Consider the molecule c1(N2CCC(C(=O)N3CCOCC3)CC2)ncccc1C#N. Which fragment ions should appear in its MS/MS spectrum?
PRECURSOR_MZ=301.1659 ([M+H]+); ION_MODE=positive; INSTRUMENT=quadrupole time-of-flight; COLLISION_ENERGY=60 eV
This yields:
# > 30 %
132.0565 [C7H6N3+] 103.0299 [C6H3N2+] 105.0458 [C6H5N2+] 158.0720 [C9H8N3+]
# 5–30 %
78.0351 [C5H4N+] 169.0761 [C11H9N2+] 184.0871 [C11H10N3+] 168.0690 [C11H8N2+] 170.0724 [C10H8N3+] 196.0871 [C12H10N3+] 131.0609 [C8H7N2+] 120.0565 [C6H6N3+] 144.0565 [C8H6N3+] 80.0501 [C5H6N+] 88.0766 [C4H10NO+] 143.0608 [C9H7N2+]
